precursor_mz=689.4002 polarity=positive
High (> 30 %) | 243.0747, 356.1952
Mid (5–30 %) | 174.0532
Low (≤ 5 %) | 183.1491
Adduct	[2M+Na]+
Neutral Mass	333.2052
Formula	C18H27N3O3
Smiles	CC(=O)Nc1cccc(OCCNC(=O)N(C)C2CCCCC2)c1
Instrument	Bruker timsTOF Pro 2
Collision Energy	60 eV
Ccs	252.8
